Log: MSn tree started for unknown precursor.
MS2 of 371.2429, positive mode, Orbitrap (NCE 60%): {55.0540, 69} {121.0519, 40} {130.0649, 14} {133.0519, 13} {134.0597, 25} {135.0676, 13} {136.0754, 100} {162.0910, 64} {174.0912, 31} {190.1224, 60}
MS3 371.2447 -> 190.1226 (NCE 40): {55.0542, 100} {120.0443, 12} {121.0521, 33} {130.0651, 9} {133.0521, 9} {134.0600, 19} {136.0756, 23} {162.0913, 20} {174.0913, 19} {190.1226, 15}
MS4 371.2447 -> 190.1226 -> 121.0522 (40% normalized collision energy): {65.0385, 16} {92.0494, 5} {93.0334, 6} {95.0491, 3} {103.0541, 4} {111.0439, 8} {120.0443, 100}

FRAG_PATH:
C21H31N4O2+ -(C9H15N3O)-> C12H16NO+ -(C5H9)-> C7H7NO+
Q: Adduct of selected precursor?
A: [M+H]+
Q: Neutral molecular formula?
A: C21H30N4O2
Q: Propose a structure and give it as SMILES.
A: COc1ccccc1N1CCC(NC2CC(Cn3cccn3)CC2O)CC1
